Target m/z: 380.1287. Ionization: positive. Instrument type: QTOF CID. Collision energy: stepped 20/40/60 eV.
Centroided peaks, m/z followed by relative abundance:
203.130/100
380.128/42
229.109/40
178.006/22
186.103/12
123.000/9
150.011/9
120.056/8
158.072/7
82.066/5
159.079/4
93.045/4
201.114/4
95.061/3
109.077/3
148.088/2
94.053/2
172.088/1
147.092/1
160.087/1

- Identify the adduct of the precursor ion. [M+H]+
- Formula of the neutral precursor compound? C20H18ClN5O
- Which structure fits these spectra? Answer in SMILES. O=C(c1cc2cc(Cl)ccc2[nH]1)N1CCC(c2nnc3ccccn23)CC1
